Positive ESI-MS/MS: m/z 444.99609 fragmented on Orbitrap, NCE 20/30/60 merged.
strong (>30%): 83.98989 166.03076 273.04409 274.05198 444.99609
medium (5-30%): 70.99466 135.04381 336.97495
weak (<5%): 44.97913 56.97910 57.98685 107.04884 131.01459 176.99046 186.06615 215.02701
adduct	[M+H]+
formula	C18H13BrN4O3S
smiles	Brc1ccc(OCc2nnc3sc(C4COc5ccccc5O4)nn23)cc1
